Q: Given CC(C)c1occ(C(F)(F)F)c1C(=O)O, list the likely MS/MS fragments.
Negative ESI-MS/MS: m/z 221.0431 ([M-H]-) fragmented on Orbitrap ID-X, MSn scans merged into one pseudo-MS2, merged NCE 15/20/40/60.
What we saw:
+++ (>30%): 109.0457 129.0520 177.0528 | ++ (5-30%): 89.0395 | + (<5%): 73.0082 74.0160 221.0428
